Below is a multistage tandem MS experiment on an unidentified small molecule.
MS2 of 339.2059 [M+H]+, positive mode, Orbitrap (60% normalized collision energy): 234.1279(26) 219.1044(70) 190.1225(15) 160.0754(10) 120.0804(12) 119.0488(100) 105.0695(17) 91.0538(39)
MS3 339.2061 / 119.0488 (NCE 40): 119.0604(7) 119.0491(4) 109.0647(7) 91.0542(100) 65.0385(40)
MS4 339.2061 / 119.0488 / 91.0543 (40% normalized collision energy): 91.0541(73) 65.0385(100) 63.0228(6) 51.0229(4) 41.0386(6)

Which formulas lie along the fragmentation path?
C21H27N2O2+, minus C13H20N2O gives C8H7O+, minus CO gives C7H7+
Chemical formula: C21H26N2O2
Structure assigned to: N-(2-isopropylphenyl)-4-(4-morpholinylmethyl)benzamide
Propose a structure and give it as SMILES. CC(C)c1ccccc1NC(=O)c1ccc(CN2CCOCC2)cc1
